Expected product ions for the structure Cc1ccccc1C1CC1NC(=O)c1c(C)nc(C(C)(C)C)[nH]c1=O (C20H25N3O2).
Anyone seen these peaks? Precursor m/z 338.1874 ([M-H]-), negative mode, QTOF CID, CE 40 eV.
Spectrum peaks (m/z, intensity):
strong (>30%): 165.1035 [C9H13N2O-] 338.1878 [C20H24N3O2-]
medium (5-30%): 109.0408 [C5H5N2O-] 123.0562 164.0958 [C9H12N2O-] 191.0830 [C10H11N2O2-]
weak (<5%): 122.0491 136.1003 [C8H12N2-] 149.0721 [C8H9N2O-] 150.0792 [C8H10N2O-] 190.0986 [C10H12N3O-] 208.1080 [C10H14N3O2-] 320.1790 [C20H22N3O-] 322.1559 [C19H20N3O2-]
CCS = 195.0
